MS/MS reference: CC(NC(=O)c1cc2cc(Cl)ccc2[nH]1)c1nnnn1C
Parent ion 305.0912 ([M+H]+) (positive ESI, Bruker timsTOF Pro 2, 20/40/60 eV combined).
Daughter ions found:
  123.0001[388]
  150.0110[231]
  178.0059[999]
  221.0476[22]
  305.0903[22]
